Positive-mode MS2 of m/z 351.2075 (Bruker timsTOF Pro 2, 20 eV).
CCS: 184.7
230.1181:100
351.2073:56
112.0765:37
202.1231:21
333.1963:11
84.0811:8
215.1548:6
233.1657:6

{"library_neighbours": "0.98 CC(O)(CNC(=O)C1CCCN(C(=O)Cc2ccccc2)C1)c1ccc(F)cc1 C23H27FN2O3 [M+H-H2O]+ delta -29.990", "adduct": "[M+H]+", "candidate_formulas": "C9H25F3N8O3 (+0.1 ppm), C22H26N2O2 (+2.3 ppm), C14H30N4O4S (+4.1 ppm), C17H32FO4P (-5.7 ppm), C27H26 (-9.2 ppm); 33 CHNOPSFCl formulas within 10 ppm", "formula": "C22H26N2O2", "precursor_ion": "C22H27N2O2+", "fragments": "333.1963 C22H25N2O+, 233.1657 C14H21N2O+, 230.1181 C14H16NO2+, 215.1548 C14H19N2+, 202.1231 C13H16NO+, 112.0765 C6H10NO+, 84.0811 C5H10N+", "diagnostic_ions": "84.0811 = tetrahydropyridinium (piperidine type)", "smiles": "Cc1ccc(C)c(NC(=O)C2CCCN(C(=O)Cc3ccccc3)C2)c1", "name": "N-(2,5-dimethylphenyl)-1-(2-phenylacetyl)piperidine-3-carboxamide"}
